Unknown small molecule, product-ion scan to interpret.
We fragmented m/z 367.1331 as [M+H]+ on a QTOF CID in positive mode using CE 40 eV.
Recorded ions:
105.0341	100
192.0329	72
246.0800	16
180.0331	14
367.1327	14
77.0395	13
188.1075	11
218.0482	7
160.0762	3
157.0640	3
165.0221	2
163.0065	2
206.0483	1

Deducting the [M+H]+ adduct from the precursor gives 367.1331 - 1.0073 = 366.1258 Da.
10 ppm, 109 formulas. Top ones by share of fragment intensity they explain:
C18H18N6OS -1.2 ppm, 100%
C12H17F3N6O4 -1.4 ppm, 100%
C15H16F2N6O3 +1.7 ppm, 100%
C19H24Cl2N2O -2.0 ppm, 100%
C20H19ClN4O +3.0 ppm, 100%
The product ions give C20H19ClN4O and C18H18N6OS the same support; formula: C20H19ClN4O (+3.0 ppm, RDBE 13).
With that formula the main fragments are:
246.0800 C13H13ClN3+, loss of C7H7NO
192.0329 C9H7ClN3+, loss of C11H13NO
180.0331 C8H7ClN3+, loss of C12H13NO
105.0341 C7H5O+, loss of C13H15ClN4; benzoyl
77.0395 C6H5+, loss of C14H15ClN4O; phenyl
Structural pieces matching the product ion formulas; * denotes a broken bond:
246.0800 *C1CCN(c2ncnc3cc(Cl)ccc23)CC1
180.0331 *N(*)c1ncnc2cc(Cl)ccc12
105.0341 *C(=O)c1ccccc1
77.0395 *c1ccccc1
In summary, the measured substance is O=C(NC1CCN(c2ncnc3cc(Cl)ccc23)CC1)c1ccccc1, of composition C20H19ClN4O.
